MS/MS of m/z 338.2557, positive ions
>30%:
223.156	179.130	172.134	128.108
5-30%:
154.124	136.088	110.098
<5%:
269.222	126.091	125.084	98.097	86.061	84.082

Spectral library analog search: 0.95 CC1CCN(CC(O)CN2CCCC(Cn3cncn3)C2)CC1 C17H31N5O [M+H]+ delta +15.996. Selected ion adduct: [M+H]+. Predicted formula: C17H31N5O2. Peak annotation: 223.156 C11H19N4O+; 179.130 C9H15N4+; 172.134 C9H18NO2+; 154.124 C9H16NO+; 136.088 C7H10N3+; 128.108 C7H14NO+; 110.098 C7H12N+. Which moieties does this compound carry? alcohol; tertiary amine; piperidine; morpholine. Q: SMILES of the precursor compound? CC1CN(CC(O)CN2CCCC(Cn3cncn3)C2)CC(C)O1. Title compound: 1-(2,6-dimethylmorpholin-4-yl)-3-{3-[(1H-1,2,4-triazol-1-yl)methyl]piperidin-1-yl}propan-2-ol. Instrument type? Bruker timsTOF Pro 2. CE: 40 eV. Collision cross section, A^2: 180.1.
